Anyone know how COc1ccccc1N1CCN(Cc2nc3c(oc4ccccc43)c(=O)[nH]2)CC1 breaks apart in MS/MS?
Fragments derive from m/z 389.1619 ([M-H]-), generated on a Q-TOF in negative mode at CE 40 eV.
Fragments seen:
389.1617   17 = C22H21N4O3-
266.0933   6 = C15H12N3O2-
240.0780   32 = C13H10N3O2-
238.0611   3 = C13H8N3O2-
226.0623   3 = C12H8N3O2-
224.0493   4
224.0445   3 = C12H6N3O2-
214.0604   3 = C11H8N3O2-
212.0447   3 = C11H6N3O2-
198.0433   100 = C11H6N2O2-
134.0607   3 = C8H8NO-
